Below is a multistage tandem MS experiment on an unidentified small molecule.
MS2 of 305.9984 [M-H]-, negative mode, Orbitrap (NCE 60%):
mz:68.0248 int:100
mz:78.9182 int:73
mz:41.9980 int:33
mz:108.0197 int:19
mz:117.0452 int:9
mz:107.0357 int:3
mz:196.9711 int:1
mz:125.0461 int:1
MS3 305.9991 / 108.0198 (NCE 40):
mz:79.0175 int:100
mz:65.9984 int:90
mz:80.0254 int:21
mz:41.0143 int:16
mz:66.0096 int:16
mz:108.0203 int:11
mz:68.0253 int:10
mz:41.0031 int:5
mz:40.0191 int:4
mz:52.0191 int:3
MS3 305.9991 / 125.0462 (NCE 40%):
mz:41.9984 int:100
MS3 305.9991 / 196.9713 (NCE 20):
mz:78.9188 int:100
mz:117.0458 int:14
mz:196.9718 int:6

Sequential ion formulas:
C11H9BrN5O-, minus C7H7BrN2 gives C4H2N3O-
C11H9BrN5O-, minus C7H4BrN gives C4H5N4O-
C11H9BrN5O-, minus C4H3N3O gives C7H6BrN2-
FORMULA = C11H10BrN5O
SMILES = O=C(Cn1cncn1)NN=Cc1cccc(Br)c1
